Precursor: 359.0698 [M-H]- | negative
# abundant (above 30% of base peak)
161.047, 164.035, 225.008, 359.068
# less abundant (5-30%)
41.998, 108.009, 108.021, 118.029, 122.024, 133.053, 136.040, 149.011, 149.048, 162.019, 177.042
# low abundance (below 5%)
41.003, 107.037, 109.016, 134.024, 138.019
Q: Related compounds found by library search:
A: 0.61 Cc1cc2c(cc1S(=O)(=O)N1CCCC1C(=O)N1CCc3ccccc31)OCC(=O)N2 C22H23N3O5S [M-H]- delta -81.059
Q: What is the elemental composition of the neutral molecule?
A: C17H16N2O5S
Q: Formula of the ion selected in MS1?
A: C17H15N2O5S-
Q: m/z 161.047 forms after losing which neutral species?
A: C8H8NO3S
Q: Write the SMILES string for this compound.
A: c1ccc2c(c1)N(S(=O)(=O)c1ccc3c(c1)NC(=O)C(C)O3)CCO2
Q: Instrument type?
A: Orbitrap ID-X, MSn scans merged into one pseudo-MS2
Q: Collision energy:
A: merged NCE 20/30/40/60
